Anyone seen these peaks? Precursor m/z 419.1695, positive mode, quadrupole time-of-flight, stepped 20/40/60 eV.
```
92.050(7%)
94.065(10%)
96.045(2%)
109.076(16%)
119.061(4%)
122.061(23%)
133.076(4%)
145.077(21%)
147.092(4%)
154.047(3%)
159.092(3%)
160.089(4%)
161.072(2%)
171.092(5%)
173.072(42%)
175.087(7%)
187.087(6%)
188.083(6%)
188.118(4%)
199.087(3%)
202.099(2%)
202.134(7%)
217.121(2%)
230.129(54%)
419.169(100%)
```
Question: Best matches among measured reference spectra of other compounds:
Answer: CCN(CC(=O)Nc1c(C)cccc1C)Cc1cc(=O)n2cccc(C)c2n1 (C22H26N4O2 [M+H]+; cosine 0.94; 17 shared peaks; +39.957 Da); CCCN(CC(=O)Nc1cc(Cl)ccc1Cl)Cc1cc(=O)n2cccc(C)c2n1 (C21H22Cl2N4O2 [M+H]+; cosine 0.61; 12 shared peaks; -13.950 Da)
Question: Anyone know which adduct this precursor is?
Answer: [M+H]+
Question: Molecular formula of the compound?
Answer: C21H21F3N4O2
Question: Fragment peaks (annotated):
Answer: 175.087 C10H11N2O+; 171.092 C11H11N2+; 122.061 C7H8NO+; 94.065 C6H8N+; 92.050 C6H6N+
Question: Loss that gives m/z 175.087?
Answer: C11H11F3N2O
Question: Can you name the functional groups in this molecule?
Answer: amide, tertiary amine, benzene ring, pyridine, pyrimidine, trifluoromethyl
Question: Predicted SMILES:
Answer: CCN(CC(=O)Nc1ccccc1C(F)(F)F)Cc1cc(=O)n2cc(C)ccc2n1
